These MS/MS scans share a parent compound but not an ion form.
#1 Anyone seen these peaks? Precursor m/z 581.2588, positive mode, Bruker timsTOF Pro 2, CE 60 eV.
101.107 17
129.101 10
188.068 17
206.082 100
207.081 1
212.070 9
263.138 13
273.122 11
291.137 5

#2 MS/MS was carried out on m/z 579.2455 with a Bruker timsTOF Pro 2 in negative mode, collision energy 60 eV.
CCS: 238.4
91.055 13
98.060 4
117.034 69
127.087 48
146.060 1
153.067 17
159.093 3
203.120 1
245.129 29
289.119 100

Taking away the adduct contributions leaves 290.1258 from 581.2588 as [2M+H]+, 290.1264 from 579.2455 as [2M-H]-.
Formula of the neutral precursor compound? C15H18N2O4
Determine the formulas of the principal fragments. from the [2M+H]+ precursor, 273.122 C15H17N2O3+, 263.138 C14H19N2O3+, 206.082 C11H12NO3+, 129.101 C6H13N2O+, 101.107 C5H13N2+
Structure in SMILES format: CC1(C)C(=O)NCCN1C(=O)Cc1cccc(C(=O)O)c1
